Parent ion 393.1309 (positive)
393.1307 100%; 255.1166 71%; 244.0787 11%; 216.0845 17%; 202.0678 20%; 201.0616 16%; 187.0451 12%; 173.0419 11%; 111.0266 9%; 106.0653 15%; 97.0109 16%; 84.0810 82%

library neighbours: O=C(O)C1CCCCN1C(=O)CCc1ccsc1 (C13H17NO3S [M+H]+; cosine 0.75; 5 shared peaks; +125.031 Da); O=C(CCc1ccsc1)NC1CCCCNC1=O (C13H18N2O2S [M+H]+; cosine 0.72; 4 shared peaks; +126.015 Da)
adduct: [M+H]+
neutral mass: 392.1228
formula: C19H24N2O3S2
diagnostic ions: 84.0810 = tetrahydropyridinium (piperidine type)
smiles: Cc1ccc(S(=O)(=O)N2CCCCC2)cc1NC(=O)CCc1ccsc1
instrument: Bruker timsTOF Pro 2
collision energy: 20/40/60 eV combined
ccs: 188.4
